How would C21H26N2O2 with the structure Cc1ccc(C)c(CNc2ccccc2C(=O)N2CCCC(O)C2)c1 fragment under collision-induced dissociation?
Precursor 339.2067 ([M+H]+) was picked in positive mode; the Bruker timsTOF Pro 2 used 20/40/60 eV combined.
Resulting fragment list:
intense | 119.086 / 238.123
moderate | 91.054 / 132.045 / 339.207
faint | 77.039 / 84.081 / 103.054 / 104.059 / 117.070 / 223.100
Ion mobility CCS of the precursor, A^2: 180.4
